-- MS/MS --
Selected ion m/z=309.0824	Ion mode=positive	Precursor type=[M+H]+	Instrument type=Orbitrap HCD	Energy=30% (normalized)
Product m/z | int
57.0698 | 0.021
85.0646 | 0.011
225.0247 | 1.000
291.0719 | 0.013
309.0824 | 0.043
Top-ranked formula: C15H17ClN2OS
Give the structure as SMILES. CCCCC(=O)Nc1ncc(Cc2ccccc2Cl)s1
